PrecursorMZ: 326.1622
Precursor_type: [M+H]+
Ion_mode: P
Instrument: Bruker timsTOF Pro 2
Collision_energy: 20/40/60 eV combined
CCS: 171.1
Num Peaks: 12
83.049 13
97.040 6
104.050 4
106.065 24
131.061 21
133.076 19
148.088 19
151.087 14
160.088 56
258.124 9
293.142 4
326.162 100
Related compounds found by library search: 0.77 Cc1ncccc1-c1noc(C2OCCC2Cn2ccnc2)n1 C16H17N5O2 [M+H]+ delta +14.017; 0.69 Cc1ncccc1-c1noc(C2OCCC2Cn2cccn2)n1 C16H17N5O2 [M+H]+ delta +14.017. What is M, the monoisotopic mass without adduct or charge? 325.1539. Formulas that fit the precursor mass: C14H28FNO2S2 (+1.2 ppm), C17H19N5O2 (+3.2 ppm), C9H24ClN9S (-4.5 ppm), C9H23N7O4S (+5.2 ppm), C16H23NO6 (+7.3 ppm); 30 CHNOPSFCl formulas within 10 ppm. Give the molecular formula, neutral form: C17H19N5O2. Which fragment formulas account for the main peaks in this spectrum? 258.124 C14H16N3O2+; 160.088 C9H10N3+; 151.087 C8H11N2O+; 148.088 C8H10N3+; 133.076 C8H9N2+; 131.061 C8H7N2+; 106.065 C7H8N+; 83.049 C5H7O+. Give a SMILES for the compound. C1(Cn2ccnc2)CCOC1c1nc(-c2ncccc2CC)no1.
